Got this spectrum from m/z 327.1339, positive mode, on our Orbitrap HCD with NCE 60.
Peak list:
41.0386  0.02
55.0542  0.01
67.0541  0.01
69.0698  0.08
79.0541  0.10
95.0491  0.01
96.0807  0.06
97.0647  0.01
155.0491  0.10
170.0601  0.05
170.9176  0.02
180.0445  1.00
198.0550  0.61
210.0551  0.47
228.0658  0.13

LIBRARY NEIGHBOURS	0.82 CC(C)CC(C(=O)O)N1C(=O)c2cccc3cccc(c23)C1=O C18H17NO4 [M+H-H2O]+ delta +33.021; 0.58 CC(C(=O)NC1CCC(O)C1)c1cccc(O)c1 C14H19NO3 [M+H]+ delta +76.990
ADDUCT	[M+H]+
FORMULA	C18H18N2O4
FRAGMENTS	210.0551 C13H8NO2+, 198.0550 C12H8NO2+, 180.0445 C12H6NO+, 170.0601 C11H8NO+, 155.0491 C11H7O+, 96.0807 C6H10N+, 79.0541 C6H7+, 69.0698 C5H9+
CLASS	Isoquinolines and derivatives / Isoquinolones and derivatives
GROUPS	amide; imide; benzene ring
SMILES	C1(=O)c2cccc3cccc(c23)C(=O)N1CCCCCC(=O)NO
NAME	scriptaid
